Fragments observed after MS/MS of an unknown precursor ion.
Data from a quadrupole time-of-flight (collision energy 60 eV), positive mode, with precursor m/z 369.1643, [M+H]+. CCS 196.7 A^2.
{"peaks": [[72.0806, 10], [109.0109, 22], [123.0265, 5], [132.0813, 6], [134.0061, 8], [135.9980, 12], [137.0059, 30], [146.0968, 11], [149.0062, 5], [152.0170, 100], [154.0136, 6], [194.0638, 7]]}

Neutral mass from [M+H]+: 369.1643 - 1.0073 = 368.1570 Da.
For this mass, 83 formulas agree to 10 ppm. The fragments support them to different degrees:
C18H25FN2O3S +0.1 ppm, 97%
C15H30Cl2N4S +0.5 ppm, 74%
C12H26FN6O2PS +2.9 ppm, 91%
C21H24N2O2S +3.2 ppm, 97%
C11H22F2N8O2S +4.3 ppm, 94%
Tie-break: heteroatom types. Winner C21H24N2O2S (+3.2 ppm, RDBE 11); runner-up C18H25FN2O3S needs more element kinds.
Assigned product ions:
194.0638 C10H12NOS+, loss of C11H13NO
152.0170 C7H6NOS+, loss of C14H19NO
137.0059 C7H5OS+, loss of C14H20N2O
135.9980 C7H4OS+, loss of C14H21N2O
134.0061 C7H4NS+, loss of C14H21NO2
132.0813 C9H10N+, loss of C12H15NO2S
123.0265 C7H7S+, loss of C14H18N2O2
109.0109 C6H5S+, loss of C15H20N2O2
72.0806 C4H10N+, loss of C17H15NO2S
Parts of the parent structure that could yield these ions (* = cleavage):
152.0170 *NC(=O)c1ccccc1S*
137.0059 *Sc1ccccc1C(*)=O
135.9980 *Sc1ccccc1C(*)=O
132.0813 *Nc1ccc2c(c1)CCC2
The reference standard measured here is N-(2,3-dihydro-1H-inden-5-yl)-2-({[(propan-2-yl)carbamoyl]methyl}sulfanyl)benzamide, C21H24N2O2S, CC(C)NC(=O)CSc1ccccc1C(=O)Nc1ccc2c(c1)CCC2.
